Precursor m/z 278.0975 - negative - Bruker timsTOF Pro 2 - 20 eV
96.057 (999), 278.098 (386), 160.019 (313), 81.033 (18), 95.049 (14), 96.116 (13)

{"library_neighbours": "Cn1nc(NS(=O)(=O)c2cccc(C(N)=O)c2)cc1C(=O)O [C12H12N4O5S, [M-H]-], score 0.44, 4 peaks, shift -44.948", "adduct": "[M-H]-", "formula": "C13H17N3O2S", "fragments": "160.019 C4H6N3O2S-; 96.057 C4H6N3-", "rdbe": "7", "smiles": "CC(CS(=O)(=O)Nc1ccnn1C)c1ccccc1", "name": "N-(1-methyl-1H-pyrazol-5-yl)-2-phenylpropane-1-sulfonamide"}
